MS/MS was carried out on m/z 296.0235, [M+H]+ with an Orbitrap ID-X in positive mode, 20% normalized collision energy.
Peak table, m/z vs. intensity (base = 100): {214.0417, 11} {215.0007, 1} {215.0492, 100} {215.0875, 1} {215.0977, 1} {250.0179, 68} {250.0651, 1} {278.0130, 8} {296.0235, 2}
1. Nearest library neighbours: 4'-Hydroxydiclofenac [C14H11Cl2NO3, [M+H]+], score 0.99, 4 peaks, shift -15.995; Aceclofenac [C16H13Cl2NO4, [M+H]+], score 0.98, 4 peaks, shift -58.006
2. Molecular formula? C14H11Cl2NO2
3. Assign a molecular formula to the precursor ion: C14H12Cl2NO2+
4. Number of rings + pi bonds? 9
5. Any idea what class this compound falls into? Benzenoids > Benzene and substituted derivatives > Halobenzenes
6. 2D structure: O=C(O)Cc1ccccc1Nc1c(Cl)cccc1Cl
7. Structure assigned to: diclofenac
